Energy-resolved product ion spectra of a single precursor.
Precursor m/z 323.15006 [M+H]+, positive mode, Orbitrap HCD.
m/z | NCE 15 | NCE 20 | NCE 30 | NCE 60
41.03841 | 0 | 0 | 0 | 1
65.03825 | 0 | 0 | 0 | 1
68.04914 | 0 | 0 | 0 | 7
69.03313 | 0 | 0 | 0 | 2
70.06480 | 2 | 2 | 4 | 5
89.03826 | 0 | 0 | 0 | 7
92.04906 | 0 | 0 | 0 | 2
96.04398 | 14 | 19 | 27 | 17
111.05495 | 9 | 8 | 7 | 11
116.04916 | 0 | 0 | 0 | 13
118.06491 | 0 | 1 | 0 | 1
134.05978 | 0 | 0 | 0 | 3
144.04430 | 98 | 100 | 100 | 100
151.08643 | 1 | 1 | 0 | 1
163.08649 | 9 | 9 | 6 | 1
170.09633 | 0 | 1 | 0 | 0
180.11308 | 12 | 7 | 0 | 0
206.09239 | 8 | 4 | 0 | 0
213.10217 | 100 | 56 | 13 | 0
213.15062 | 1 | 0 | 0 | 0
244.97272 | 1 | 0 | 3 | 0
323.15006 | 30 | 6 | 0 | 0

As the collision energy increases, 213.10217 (C13H13N2O+) gives way to 144.04430 (C9H6NO+) as the dominant ion.
FORMULA: C18H18N4O2
SMILES: Cc1ccc(OC2CCN(C(=O)c3cc4ccccc4[nH]3)C2)nn1
